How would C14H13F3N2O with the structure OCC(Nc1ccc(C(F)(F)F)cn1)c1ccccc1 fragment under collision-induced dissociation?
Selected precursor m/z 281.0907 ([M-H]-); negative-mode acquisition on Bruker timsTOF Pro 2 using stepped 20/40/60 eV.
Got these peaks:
less abundant [5 to 30%]: 173.032 [C7H4F3N2-] 182.040 146.024
abundant [over 30%]: 251.080 [C13H10F3N2-]
